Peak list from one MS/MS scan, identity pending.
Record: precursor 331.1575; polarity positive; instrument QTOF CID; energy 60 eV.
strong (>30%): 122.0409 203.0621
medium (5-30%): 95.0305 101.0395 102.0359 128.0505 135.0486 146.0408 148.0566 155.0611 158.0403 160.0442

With [M+H]+ as the ion type, we get M = 331.1575 - 1.0073 = 330.1502.
Of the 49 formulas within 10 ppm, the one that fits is C17H19FN4O2 (+3.1 ppm, RDBE 10).
Annotated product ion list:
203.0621 C11H8FN2O+, loss of C6H12N2O
160.0442 C9H5FN2+, loss of C8H15N2O2
158.0403 C10H5FN+, loss of C7H15N3O2
146.0408 C9H5FN+, loss of C8H15N3O2
95.0305 C6H4F+, loss of C11H16N4O2
Which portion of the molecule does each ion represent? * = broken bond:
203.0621 *C(=O)c1nn(-c2ccccc2F)cc1C
160.0442 *c1cn(-c2ccccc2F)nc1*
95.0305 *c1ccccc1F
Formula C17H19FN4O2 - structure Cc1cn(-c2ccccc2F)nc1C(=O)NC1CCC(C(N)=O)C1.
